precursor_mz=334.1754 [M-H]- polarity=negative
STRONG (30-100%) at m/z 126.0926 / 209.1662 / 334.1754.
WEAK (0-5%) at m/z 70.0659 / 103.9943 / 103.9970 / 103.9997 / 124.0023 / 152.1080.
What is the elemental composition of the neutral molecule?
C15H24F3N3O2
Any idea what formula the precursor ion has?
C15H23F3N3O2-
SMILES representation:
O=C(CC1CCCC1)N1CCCN(C(=O)NCC(F)(F)F)CC1
Which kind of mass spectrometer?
Bruker timsTOF Pro 2
Energy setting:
20/40/60 eV combined
CCS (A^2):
176.0
